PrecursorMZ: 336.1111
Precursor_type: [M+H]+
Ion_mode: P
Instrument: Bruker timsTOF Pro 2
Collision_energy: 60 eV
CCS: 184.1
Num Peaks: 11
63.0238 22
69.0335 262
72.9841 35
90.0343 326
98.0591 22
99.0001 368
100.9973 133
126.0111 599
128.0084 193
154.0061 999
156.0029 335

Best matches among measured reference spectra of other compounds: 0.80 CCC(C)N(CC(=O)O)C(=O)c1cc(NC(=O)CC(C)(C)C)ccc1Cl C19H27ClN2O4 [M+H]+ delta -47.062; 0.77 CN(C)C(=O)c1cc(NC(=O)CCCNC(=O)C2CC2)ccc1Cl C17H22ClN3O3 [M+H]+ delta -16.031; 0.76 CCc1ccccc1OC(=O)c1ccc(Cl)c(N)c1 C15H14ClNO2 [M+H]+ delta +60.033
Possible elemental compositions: C16H18ClN3O3 (+0.5 ppm), C15H18N3O4P (+1.0 ppm), C9H20F2N3O6P (-5.8 ppm), C13H17F3N3O2P (+8.3 ppm); 73 CHNOPSFCl formulas within 10 ppm
Formula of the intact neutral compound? C16H18ClN3O3
Interpreted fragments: 154.0061 C7H5ClNO+, 126.0111 C6H5ClN+, 90.0343 C6H4N+, 69.0335 C4H5O+
Structural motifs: amide, benzene ring, aryl chloride
Proposed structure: C1CC1C(=O)NCC(=O)Nc1ccc(C(=O)NC2CC2)c(Cl)c1
Compound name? 2-chloro-N-cyclopropyl-4-[2-(cyclopropylformamido)acetamido]benzamide
